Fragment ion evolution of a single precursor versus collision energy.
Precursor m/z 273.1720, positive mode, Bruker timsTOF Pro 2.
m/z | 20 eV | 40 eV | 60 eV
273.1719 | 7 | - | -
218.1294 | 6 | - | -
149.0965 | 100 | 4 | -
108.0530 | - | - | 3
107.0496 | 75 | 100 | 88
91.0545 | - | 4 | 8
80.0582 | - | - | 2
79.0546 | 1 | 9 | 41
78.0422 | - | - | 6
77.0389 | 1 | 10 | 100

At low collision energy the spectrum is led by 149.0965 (C10H13O+); at high energy, 77.0389 (C6H5+) takes over.
Selected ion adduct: [M+H]+. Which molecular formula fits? C15H20N4O. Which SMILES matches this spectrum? c1ccc(CN2CC(n3ccnn3)C2)c(OC(C)C)c1.
